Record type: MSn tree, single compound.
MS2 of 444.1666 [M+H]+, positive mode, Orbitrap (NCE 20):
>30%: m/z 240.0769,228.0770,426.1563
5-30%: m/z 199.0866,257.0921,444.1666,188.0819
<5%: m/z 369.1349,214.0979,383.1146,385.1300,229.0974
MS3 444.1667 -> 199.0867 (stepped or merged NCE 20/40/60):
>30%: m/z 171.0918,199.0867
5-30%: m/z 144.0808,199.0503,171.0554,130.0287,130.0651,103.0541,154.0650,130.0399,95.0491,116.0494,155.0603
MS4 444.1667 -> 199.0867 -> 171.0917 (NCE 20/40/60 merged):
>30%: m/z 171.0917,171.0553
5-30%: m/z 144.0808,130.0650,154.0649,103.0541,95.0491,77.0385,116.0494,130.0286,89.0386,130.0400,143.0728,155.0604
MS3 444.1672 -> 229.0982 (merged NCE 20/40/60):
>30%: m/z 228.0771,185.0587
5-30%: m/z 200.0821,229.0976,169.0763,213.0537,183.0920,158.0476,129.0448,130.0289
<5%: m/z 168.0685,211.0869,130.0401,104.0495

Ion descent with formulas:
C24H22N5O4+ -(C12H11N3O3)-> C12H11N2O+ -(CO)-> C11H11N2+
C24H22N5O4+ -(C11H9N3O2)-> C13H13N2O2+
{"formula": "C24H21N5O4", "np_class": "Alkaloids > Anthranilic acid alkaloids", "smiles": "CC1NC2N(C1=O)c1ccccc1C21CC2C(=O)N(C)C(O1)c1nc3ccccc3c(=O)n12", "name": "Cottoquinazoline F", "reported_from": "Aspergillus fischeri"}
